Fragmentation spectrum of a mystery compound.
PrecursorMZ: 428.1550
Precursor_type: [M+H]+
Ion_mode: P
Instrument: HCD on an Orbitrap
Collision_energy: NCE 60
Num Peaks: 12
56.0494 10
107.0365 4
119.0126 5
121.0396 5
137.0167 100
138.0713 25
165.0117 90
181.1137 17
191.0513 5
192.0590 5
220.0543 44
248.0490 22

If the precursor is [M+H]+, then M = 428.1550 - 1.0073 = 427.1477 Da.
Taking C21H22FN5O2S from the 86 candidates at 5 ppm (-0.2 ppm error, RDBE 13).
Interpretation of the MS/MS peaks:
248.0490 C11H10N3O2S+, loss of C10H13FN2
220.0543 C10H10N3OS+, loss of C11H13FN2O
181.1137 C10H14FN2+, loss of C11H9N3O2S
165.0117 C7H5N2OS+, loss of C14H18FN3O
138.0713 C8H9FN+, loss of C13H14N4O2S
137.0167 C6H5N2S+, loss of C15H18FN3O2
56.0494 C3H6N+, loss of C18H17FN4O2S
Match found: C21H22FN5O2S / CCc1nc2sc(C(c3ccco3)N3CCN(c4ccccc4F)CC3)c(O)n2n1
